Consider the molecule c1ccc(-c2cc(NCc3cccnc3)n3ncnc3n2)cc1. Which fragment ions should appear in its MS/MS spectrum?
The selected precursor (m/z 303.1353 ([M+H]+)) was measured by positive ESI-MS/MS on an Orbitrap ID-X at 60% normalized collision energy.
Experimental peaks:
strong (>30%): 92.0494 [C6H6N+]
medium (5-30%): 65.0385 93.0572 [C6H7N+] 110.0600 184.0743 210.0775 [C11H8N5+]
weak (<5%): 108.0430 171.0665 211.0852 [C11H9N5+]
